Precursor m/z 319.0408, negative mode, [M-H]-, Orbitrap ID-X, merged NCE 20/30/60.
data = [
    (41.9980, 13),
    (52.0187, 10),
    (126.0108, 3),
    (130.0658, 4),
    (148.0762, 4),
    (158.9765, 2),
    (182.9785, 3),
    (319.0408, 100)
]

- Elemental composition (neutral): C16H14Cl2N2O
- Assigned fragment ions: 148.0762 C9H10NO-, 130.0658 C9H8N-, 52.0187 C3H2N-, 41.9980 CNO-
- Sum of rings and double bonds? 10
- Assigned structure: c1ccc(Cl)c(Cl)c1C=NNC(=O)CCc1ccccc1
- Compound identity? N'-(2,3-dichlorobenzylidene)-3-phenylpropanohydrazide
